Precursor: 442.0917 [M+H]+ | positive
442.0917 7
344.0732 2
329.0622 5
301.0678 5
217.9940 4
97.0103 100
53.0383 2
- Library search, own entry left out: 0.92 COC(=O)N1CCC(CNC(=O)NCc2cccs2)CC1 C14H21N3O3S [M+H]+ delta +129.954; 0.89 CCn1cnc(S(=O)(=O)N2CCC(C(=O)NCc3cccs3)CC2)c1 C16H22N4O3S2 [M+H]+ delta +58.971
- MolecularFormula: C18H23N3O4S3
- Top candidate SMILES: c1(CNC(=O)C2CCN(S(=O)(=O)c3cc(C(=O)N(C)C)cs3)CC2)cccs1
- Identity: 1-{[4-(DIMETHYLCARBAMOYL)THIOPHEN-2-YL]SULFONYL}-N-[(THIOPHEN-2-YL)METHYL]PIPERIDINE-4-CARBOXAMIDE
- Instrument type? Orbitrap ID-X
- Collision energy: merged NCE 20/30/60
